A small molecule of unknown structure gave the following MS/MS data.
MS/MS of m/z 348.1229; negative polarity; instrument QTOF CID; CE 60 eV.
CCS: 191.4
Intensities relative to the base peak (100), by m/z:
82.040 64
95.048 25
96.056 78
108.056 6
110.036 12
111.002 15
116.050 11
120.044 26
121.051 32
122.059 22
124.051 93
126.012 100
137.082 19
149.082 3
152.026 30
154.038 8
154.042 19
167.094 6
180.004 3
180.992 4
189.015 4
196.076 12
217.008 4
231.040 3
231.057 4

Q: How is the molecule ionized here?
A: [M-H]-
Q: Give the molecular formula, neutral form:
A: C16H20ClN5O2
Q: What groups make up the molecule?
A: amide; aniline nitrogen; benzene ring; morpholine; aryl chloride
Q: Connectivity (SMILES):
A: CCNc1ccc(Cl)cc1C(=O)N1CCOC(c2nc(C)n[nH]2)C1
Q: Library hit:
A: 4-chloro-N-ethyl-2-[2-(3-methyl-1H-1,2,4-triazol-5-yl)morpholine-4-carbonyl]aniline
